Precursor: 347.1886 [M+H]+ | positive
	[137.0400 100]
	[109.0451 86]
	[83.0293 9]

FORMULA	C18H23FN4O2
FRAGMENTS	137.0400 C8H6FO+, 109.0451 C7H6F+
SMILES	C1CN(C(=O)c2ccc(C)c(F)c2)CCN1Cc1nc(CCC)no1
INSTRUMENT	Bruker timsTOF Pro 2
COLLISION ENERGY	60 eV
CCS	191.8
